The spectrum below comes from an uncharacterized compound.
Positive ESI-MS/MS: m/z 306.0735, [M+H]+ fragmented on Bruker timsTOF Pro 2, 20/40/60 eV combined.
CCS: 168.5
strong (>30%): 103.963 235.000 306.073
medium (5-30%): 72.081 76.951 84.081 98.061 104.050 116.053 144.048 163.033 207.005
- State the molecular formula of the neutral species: C14H15N3OS2
- Functional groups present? amide, thioether, benzene ring, pyrrolidine
- Top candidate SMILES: c1cccc(-c2nsc(SCC(=O)N3CCCC3)n2)c1
